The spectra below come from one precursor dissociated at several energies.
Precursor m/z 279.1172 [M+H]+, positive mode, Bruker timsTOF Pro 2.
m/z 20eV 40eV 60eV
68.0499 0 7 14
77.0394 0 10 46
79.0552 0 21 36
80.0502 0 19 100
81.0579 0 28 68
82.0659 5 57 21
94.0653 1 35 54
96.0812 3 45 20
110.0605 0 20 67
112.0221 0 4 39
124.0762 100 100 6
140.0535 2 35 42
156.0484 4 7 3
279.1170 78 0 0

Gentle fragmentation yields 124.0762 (C7H10NO+) as the main ion, while stronger fragmentation makes 80.0502 (C5H6N+) the main ion.
FRAGMENTS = 140.0535 C7H10NS+, 124.0762 C7H10NO+, 112.0221 C5H6NS+, 110.0605 C6H8NO+, 96.0812 C6H10N+, 94.0653 C6H8N+, 82.0659 C5H8N+, 81.0579 C5H7N+
FORMULA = C14H18N2O2S
SMILES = CC(C)c1cnc(Cn2c3c(sc2=O)CCCC3)o1
